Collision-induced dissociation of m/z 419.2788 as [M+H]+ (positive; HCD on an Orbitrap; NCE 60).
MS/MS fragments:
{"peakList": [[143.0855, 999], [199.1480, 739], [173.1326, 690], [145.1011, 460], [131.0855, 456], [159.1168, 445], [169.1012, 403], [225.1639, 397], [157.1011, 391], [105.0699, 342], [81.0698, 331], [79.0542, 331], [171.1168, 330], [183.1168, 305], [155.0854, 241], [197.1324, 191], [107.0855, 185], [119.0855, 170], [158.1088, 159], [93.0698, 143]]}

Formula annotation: C25H38O5. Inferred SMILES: CCC(C)(C)C(=O)OC1CC(C)C=C2C=CC(C)C(CCC3CC(O)CC(=O)O3)C21. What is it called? simvastatin.
